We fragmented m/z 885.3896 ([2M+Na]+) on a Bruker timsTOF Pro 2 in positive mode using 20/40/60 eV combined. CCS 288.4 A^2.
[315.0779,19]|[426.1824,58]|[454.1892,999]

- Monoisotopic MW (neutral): 431.1991
- Which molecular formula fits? C21H29N5O3S
- Compound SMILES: n1nn(-c2cccc3c2CCN(S(C)(=O)=O)C3)c(C)c1C(=O)NC1CCC(C)CC1
